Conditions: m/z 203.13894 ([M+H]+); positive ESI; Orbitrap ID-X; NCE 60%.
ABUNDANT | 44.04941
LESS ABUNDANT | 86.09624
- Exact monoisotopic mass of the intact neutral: 202.1317
- Which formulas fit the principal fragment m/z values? 86.09624 C5H12N+; 44.04941 C2H6N+
- m/z 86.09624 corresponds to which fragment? C5H12N+
- Which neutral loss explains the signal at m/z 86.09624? C4H7NO3
- Diagnostic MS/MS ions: 86.09624 = leucine/isoleucine immonium
- What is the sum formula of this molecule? C9H18N2O3
- Equivalents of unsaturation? 2
- Natural-product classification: Amino acids and Peptides; Small peptides; Dipeptides
- What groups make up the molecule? carboxylic acid; amide; primary amine
- SMILES: CC(N)C(=O)NC(CC(C)C)C(=O)O
- Which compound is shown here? l-alanyl-l-leucine
